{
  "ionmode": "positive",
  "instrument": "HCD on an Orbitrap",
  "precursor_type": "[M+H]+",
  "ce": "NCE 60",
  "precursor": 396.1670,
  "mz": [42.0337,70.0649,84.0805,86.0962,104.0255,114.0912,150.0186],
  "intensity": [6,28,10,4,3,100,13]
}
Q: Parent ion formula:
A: C20H22N5O4+
Q: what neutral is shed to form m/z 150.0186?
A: C13H18N4O
Q: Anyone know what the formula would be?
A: C20H21N5O4
Q: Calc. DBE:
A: 13
Q: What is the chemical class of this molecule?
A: Organoheterocyclic compounds > Benzimidazoles
Q: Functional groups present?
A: amide; tertiary amine; nitro; benzene ring; morpholine; imidazole
Q: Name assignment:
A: IRAK-1-4 Inhibitor I
Q: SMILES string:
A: O=C(Nc1nc2ccccc2n1CCN1CCOCC1)c1cccc([N+](=O)[O-])c1
